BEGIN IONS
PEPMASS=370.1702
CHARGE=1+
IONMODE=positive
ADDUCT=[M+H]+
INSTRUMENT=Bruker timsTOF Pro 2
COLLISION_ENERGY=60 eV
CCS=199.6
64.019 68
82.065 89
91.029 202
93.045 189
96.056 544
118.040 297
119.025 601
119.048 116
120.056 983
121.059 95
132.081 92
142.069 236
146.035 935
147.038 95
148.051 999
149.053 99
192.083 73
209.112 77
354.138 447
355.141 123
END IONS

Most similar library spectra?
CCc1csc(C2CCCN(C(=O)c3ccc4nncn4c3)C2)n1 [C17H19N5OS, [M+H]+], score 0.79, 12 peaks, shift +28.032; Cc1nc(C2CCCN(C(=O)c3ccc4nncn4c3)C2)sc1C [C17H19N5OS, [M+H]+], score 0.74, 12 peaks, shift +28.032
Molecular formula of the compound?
C19H23N5OS
Tentative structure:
CC(C)(C)c1csc(C2CCN(C(=O)c3ccc4nncn4c3)CC2)n1
Exam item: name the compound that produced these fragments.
4-(4-tert-butyl-1,3-thiazol-2-yl)-1-{[1,2,4]triazolo[4,3-a]pyridine-6-carbonyl}piperidine
